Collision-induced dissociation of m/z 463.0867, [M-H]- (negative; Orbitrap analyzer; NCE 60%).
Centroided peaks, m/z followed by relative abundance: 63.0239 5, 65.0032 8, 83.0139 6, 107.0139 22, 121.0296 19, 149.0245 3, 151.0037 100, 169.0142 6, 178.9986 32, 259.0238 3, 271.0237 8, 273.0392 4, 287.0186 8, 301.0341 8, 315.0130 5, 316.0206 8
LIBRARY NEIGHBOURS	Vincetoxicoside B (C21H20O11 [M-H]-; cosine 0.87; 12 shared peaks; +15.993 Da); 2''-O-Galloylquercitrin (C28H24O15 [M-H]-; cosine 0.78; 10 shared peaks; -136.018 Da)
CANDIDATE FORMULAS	C16H20ClF2N6O4P (-0.1 ppm), C25H18ClFN2O4 (+0.1 ppm), C18H17F5N4O3S (-0.4 ppm), C21H20O12 (-3.2 ppm); 204 CHNOPSFCl formulas within 5 ppm
FORMULA	C21H20O12
CLASS	Flavonoids / Flavonoid glycosides
NP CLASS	Shikimates and Phenylpropanoids / Flavonoids
SMILES	O=c1c(O)c(-c2ccc(O)c(OC3OC(CO)C(O)C(O)C3O)c2)oc2cc(O)cc(O)c12
NAME	quercetin-3'-glucoside
